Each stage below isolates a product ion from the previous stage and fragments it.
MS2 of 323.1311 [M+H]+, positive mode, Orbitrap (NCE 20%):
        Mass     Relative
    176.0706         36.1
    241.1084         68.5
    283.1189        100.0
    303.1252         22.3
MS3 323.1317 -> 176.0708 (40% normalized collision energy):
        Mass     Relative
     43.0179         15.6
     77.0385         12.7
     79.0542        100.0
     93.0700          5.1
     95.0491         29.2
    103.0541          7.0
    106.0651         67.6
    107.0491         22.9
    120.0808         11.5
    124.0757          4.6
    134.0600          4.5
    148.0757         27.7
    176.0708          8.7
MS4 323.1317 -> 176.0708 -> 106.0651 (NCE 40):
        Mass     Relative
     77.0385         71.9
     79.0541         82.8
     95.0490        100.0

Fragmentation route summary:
C15H17F2N4O2+ -(C5H7F2N3)-> C10H10NO2+ -(C3H2O2)-> C7H8N+
FORMULA	C15H16F2N4O2
SMILES	CC(=O)Nc1cc(C(=O)Nc2cnn(C)c2C(F)F)ccc1C
